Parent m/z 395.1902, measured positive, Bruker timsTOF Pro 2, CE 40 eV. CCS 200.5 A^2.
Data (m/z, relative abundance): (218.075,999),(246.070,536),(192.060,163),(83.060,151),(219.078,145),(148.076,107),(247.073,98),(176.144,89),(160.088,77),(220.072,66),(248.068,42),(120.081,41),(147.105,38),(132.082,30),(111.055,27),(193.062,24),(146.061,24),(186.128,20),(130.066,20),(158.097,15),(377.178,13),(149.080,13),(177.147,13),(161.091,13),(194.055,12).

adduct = [M+H]+
formula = C22H26N4OS
groups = amide; thioether; benzene ring
smiles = n1(-c2ccccc2)c(C)nnc1SC(C)C(=O)Nc1ccccc1C(C)CC
